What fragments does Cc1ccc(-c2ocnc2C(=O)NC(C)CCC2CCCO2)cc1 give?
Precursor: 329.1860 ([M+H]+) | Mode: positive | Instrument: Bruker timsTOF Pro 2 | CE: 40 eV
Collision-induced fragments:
mz:
67.054 71.049 103.055 109.102 119.050 130.065 158.061 186.056
norm. int.:
81 143 58 81 83 296 470 1000
ion:
[C5H7+] [C4H7O+] - [C8H13+] - [C9H8N+] [C10H8NO+] [C11H8NO2+]
Ion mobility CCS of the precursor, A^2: 179.3
